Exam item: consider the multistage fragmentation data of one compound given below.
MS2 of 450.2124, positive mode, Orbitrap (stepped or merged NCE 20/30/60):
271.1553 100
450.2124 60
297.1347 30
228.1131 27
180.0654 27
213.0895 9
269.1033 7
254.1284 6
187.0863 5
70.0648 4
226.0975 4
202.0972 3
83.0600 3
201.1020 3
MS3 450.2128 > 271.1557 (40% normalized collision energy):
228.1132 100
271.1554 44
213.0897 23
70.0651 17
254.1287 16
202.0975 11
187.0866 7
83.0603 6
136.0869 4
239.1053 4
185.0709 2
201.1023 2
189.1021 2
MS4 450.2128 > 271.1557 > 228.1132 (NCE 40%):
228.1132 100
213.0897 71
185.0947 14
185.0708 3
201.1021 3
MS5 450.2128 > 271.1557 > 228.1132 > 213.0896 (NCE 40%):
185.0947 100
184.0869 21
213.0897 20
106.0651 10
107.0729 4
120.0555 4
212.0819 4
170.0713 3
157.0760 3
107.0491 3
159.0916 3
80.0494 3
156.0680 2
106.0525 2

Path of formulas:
C24H28N5O4+ -(C9H9NO3)-> C15H19N4O+ -(C2H5N)-> C13H14N3O+ -(CH3)-> C12H11N3O+
Question: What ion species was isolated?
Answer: [M+H]+
Question: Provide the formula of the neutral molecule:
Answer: C24H27N5O4
Question: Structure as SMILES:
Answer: COc1ccc(-c2ccc(N3CCN(C(=O)Nc4cc(OC)cc(OC)c4)CC3)nn2)cc1
